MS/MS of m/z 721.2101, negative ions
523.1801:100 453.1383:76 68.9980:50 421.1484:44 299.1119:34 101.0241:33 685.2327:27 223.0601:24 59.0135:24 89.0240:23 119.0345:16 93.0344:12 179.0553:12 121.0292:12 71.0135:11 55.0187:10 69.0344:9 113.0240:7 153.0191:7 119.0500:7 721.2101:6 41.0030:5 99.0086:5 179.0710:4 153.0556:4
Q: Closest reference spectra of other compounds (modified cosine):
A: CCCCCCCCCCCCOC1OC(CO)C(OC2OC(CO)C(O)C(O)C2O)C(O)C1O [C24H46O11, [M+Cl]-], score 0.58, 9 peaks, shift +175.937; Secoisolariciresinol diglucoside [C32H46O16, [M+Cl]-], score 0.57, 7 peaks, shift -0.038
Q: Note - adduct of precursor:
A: [M+Cl]-
Q: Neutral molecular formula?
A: C31H42O17
Q: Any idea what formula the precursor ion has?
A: C31H42ClO17-
Q: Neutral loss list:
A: ClH (hydrogen chloride) to 685.2327
Q: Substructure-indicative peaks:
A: 59.0135 = acetate or sugar cross-ring ion
Q: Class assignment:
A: Saccharolipids
Q: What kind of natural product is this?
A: Terpenoids / Monoterpenoids
Q: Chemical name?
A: Nuezhenide
Q: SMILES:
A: CC=C1C(OC2OC(CO)C(O)C(O)C2O)OC=C(C(=O)OC)C1CC(=O)OCC1OC(OCCc2ccc(O)cc2)C(O)C(O)C1O
Q: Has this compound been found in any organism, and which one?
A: Ligustrum lucidum, Ligustrum japonicum and others
Q: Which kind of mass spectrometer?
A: Orbitrap ID-X, MSn scans merged into one pseudo-MS2
Q: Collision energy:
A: merged NCE 20/30/40/60
